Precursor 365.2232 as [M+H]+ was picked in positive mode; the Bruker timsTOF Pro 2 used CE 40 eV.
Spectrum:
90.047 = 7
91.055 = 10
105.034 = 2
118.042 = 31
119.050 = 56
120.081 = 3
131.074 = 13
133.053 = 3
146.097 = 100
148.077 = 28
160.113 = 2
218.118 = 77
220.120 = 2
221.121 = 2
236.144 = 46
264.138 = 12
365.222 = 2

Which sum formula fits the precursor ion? C23H29N2O2+
Fragment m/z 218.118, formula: C13H16NO2+
Which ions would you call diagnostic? 91.055 = benzyl/tropylium
Suggest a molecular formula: C23H28N2O2
Functional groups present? amide; benzene ring
Canonical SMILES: Cc1cc2c(cc1C)N(C(=O)c1ccc(CN(C)C(=O)C(C)C)cc1)CC2
